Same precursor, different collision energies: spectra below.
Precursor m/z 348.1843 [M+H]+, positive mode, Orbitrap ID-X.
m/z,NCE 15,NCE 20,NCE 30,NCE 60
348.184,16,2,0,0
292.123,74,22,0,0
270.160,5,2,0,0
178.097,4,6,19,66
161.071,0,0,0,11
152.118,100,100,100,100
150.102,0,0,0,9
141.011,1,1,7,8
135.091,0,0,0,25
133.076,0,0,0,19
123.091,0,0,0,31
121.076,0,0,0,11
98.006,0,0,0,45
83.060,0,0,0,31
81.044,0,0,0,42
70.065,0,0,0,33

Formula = C17H25N5OS
Smiles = CC(C)(C)n1cncc1C1CCCN(C(=O)NCc2nccs2)C1
